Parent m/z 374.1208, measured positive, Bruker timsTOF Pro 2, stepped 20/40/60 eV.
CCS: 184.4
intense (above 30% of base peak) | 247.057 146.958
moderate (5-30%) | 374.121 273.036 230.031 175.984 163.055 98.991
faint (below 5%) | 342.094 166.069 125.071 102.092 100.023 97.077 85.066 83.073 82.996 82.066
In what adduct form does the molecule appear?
[M+H]+
Annotate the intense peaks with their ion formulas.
273.036 C10H13N2O3S2+; 247.057 C9H15N2O2S2+; 230.031 C9H12NO2S2+; 175.984 C5H6NO2S2+; 146.958 C4H3O2S2+
What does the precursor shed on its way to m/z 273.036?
C5H11NO
From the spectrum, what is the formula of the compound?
C15H23N3O4S2
Degree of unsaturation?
6
Structural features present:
methoxy; sulfonamide; urea; pyrrolidine; thiophene
Predicted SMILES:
COC1CC(NC(=O)NCC2CCN(S(=O)(=O)c3cccs3)C2)C1
